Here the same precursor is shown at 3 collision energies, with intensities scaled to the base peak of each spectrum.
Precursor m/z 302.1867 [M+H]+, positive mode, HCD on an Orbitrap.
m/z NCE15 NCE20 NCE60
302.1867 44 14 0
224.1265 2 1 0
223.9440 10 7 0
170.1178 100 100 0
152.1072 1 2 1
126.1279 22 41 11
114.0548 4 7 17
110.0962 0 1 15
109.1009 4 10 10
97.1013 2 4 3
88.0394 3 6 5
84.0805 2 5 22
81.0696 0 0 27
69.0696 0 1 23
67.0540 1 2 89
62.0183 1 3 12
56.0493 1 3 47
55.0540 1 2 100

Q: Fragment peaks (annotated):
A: 126.1279 C8H16N+, 110.0962 C7H12N+, 84.0805 C5H10N+, 81.0696 C6H9+, 69.0696 C5H9+, 67.0540 C5H7+, 56.0493 C3H6N+, 55.0540 C4H7+
Q: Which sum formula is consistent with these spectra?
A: C17H23N3O2
Q: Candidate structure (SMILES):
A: CCC1(CO)CCN(c2nc(-c3ccc(C)cc3)no2)CC1
